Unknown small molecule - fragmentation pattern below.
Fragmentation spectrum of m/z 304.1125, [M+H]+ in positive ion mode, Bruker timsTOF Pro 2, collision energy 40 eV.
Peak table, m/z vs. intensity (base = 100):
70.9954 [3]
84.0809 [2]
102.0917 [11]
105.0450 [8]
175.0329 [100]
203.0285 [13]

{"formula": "C15H17N3O2S", "smiles": "CC1CN(C(=O)Cc2csc(-c3ccccn3)n2)CCO1", "name": "1-(2-methylmorpholin-4-yl)-2-[2-(pyridin-2-yl)-1,3-thiazol-4-yl]ethan-1-one"}
